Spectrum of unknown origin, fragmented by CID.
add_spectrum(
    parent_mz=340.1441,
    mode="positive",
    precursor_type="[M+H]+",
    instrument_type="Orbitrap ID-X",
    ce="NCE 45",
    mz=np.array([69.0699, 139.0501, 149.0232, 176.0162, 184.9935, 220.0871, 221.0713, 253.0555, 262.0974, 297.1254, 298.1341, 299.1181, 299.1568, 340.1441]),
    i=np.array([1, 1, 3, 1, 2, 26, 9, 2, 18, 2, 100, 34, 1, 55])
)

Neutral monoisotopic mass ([M+H]+): 340.1441 - 1.0073 = 339.1368 Da
There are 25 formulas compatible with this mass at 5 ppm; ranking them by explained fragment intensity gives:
C12H15F2N9O +0.2 ppm, 95%
C22H17N3O -1.0 ppm, 95%
C9H16F3N9O2 -3.2 ppm, 95%
Result: C22H17N3O (-1.0 ppm, RDBE 16). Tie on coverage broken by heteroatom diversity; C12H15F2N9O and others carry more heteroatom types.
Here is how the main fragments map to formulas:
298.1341 C20H16N3+, loss of ketene (C2H2O)
262.0974 C16H12N3O+, loss of benzene (C6H6)
220.0871 C14H10N3+, loss of C8H8O
Structural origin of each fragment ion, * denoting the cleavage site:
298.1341 *Nc1ccc2nc(-c3ccccc3)c(-c3ccccc3)nc2c1
Note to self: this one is CC(=O)Nc1ccc2nc(-c3ccccc3)c(-c3ccccc3)nc2c1, C22H17N3O.
